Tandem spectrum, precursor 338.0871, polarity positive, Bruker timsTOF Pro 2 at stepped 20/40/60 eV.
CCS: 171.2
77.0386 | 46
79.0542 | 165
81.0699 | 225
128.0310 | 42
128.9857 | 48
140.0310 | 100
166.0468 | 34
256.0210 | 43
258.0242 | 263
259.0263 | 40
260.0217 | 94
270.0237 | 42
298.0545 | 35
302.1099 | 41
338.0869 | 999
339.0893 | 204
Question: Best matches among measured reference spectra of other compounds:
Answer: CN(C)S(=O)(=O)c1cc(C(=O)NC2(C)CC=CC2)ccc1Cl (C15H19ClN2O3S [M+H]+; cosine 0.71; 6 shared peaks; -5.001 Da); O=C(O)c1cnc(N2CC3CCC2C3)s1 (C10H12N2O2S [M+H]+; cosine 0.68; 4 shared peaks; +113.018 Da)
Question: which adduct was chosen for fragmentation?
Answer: [M+H]+
Question: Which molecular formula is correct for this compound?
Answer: C16H14ClF2N3O
Question: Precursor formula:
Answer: C16H15ClF2N3O+
Question: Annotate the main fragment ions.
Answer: 302.1099 C16H14F2N3O+, 270.0237 C11H7ClF2N3O+, 258.0242 C10H7ClF2N3O+, 128.9857 C4H2ClN2O+, 81.0699 C6H9+, 79.0542 C6H7+, 77.0386 C6H5+
Question: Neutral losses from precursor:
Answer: ClH (hydrogen chloride) to 302.1099
Question: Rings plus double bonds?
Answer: 10
Question: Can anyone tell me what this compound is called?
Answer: 4-chloro-2-(2,4-difluorophenyl)-5-{1-methyl-2-azabicyclo[2.1.1]hexan-2-yl}-2,3-dihydropyridazin-3-one
Question: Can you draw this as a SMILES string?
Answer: CC12CC(CN1c1cnn(-c3ccc(F)cc3F)c(=O)c1Cl)C2
